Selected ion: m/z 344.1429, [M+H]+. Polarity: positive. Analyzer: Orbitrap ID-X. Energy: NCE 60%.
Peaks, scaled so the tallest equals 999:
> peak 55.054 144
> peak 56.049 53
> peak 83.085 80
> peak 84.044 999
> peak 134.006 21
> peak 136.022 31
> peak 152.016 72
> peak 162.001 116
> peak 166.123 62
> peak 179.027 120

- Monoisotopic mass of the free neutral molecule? 343.1354
- m/z 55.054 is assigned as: C4H7+
- Which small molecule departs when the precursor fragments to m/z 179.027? C10H15NO
- So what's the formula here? C18H21N3O2S
- Can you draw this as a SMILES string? O=C(NC1CC(=O)N(C2CCCCC2)C1)c1cnc2ccsc2c1
- Name: N-(1-cyclohexyl-5-oxopyrrolidin-3-yl)thieno[3,2-b]pyridine-6-carboxamide
